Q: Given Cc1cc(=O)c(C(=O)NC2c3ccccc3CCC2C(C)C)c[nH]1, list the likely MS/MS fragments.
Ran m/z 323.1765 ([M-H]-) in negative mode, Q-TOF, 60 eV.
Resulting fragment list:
93.023 9 C5H3NO-
107.038 21 C6H5NO-
108.046 100 C6H6NO-
116.050 2 C8H6N-
133.041 17 C7H5N2O-
151.051 8 C7H7N2O2-
235.088 27 C15H11N2O-
CCS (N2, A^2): 184.8
